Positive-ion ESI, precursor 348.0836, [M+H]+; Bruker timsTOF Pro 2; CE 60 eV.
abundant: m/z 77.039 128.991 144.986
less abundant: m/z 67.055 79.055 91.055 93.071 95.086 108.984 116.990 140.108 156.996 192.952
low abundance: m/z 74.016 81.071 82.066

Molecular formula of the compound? C15H19ClFNO3S
Resolved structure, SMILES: O=S(=O)(NCC1CCOC2(CCC2)C1)c1ccc(Cl)cc1F
